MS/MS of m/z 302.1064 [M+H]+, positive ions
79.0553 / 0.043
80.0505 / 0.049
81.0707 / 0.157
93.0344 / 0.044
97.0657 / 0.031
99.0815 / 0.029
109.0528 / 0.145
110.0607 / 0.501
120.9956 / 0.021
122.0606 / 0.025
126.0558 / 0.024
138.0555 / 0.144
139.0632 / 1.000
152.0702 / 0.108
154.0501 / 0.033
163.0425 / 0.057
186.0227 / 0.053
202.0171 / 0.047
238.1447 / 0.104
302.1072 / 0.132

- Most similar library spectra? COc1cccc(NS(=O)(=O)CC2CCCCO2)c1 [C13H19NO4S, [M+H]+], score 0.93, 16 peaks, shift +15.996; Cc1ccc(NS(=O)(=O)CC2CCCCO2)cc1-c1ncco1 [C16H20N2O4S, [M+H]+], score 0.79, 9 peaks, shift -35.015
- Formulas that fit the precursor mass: C12H17FN3O3P (-0.1 ppm), C11H13F2N5O3 (+1.6 ppm), C9H15F4N5S (+2.3 ppm), C13H19NO5S (+2.4 ppm); 36 CHNOPSFCl formulas within 10 ppm
- What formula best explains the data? C13H19NO5S
- Translate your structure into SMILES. COc1cc(O)cc(NS(=O)(=O)CC2CCCCO2)c1
- What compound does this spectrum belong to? N-(3-hydroxy-5-methoxyphenyl)-1-(oxan-2-yl)methanesulfonamide
- Which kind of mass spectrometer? Bruker timsTOF Pro 2
- Which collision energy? stepped 20/40/60 eV
- Collision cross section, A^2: 169.0
